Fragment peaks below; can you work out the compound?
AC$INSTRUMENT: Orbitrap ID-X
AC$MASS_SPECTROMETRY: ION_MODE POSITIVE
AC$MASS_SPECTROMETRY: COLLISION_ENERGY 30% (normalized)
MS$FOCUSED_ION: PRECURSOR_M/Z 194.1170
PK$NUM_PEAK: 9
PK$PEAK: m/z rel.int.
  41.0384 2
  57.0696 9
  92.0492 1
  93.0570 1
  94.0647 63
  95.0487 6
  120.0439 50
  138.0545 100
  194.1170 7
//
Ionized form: [M+H]+
Exact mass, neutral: 193.1103
List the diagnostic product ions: 57.0696 = butyl cation
MolecularFormula: C11H15NO2
What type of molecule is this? Benzene and substituted derivatives / Benzoic acids and derivatives
Proposed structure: CCCCOC(=O)c1ccc(N)cc1
What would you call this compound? Butyl 4-aminobenzoate
